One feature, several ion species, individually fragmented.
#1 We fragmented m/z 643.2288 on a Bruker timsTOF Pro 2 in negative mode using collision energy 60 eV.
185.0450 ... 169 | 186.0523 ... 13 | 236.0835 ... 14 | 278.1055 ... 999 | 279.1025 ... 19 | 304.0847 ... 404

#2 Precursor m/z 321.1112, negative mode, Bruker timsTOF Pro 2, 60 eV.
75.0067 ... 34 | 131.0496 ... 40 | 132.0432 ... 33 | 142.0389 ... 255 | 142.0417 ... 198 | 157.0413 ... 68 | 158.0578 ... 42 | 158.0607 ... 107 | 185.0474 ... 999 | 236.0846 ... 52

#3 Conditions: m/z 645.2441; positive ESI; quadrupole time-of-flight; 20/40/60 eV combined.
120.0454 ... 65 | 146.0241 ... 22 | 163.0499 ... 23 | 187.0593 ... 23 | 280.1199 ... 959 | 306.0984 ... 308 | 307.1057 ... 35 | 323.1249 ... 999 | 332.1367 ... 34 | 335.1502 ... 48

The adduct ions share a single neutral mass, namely 322.1180 from 643.2288 as [2M-H]-; 322.1185 from 321.1112 as [M-H]-; 322.1184 from 645.2441 as [2M+H]+.
Which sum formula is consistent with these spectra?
C16H14N6O2
List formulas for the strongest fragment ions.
from the [M-H]- precursor, 236.0846 C14H10N3O-, 185.0474 C9H5N4O-, 142.0417 C8H4N3-
SMILES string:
NC(=O)Nc1cccc(C(=O)Nc2cccc(-c3nnc[nH]3)c2)c1
Name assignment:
3-(carbamoylamino)-N-[3-(4H-1,2,4-triazol-3-yl)phenyl]benzamide
